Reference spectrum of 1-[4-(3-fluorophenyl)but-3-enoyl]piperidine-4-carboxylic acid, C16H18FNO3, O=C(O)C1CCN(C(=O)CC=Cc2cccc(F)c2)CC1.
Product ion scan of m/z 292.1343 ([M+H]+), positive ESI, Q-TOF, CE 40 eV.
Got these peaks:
m/z (Th)	84.081	109.046	112.076	115.055	130.087	133.045	135.061	145.045
I(rel)	0.17	0.19	0.37	0.34	0.15	0.15	1.00	0.24
assignment	C5H10N+	C7H6F+	C6H10NO+	C9H7+	C6H12NO2+	C9H6F+	C9H8F+	C10H6F+
